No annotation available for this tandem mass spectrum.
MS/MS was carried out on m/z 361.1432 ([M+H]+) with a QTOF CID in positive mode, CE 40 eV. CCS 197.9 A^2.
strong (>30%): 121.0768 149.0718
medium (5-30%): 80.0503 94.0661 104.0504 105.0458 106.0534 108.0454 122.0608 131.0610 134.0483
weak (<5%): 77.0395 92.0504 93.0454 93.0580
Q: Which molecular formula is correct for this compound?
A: C18H21ClN4O2
Q: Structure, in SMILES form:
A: Cn1cc(C2CC2C(=O)Nc2cccc(Cl)c2N2CCOCC2)cn1
